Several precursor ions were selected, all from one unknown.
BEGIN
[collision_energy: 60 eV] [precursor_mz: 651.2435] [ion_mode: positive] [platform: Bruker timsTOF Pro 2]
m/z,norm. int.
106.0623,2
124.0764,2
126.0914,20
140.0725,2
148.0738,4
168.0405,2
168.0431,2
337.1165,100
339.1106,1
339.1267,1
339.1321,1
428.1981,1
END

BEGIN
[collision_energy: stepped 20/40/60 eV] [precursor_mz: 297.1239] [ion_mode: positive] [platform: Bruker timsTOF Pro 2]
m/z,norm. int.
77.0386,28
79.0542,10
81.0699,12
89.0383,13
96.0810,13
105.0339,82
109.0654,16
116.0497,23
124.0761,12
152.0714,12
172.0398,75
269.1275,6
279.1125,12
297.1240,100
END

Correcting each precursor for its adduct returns 314.1271 from 651.2435 as [2M+Na]+, 314.1272 from 297.1239 as [M+H-H2O]+.
Anyone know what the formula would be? C17H18N2O4. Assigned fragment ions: from the [2M+Na]+ precursor, 337.1165 C17H18N2NaO4+; 148.0738 C7H11NNaO+; 126.0914 C7H12NO+. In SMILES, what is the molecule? C1CCC(CC(=O)O)CN1C(=O)c1cc(-c2ccccc2)on1.
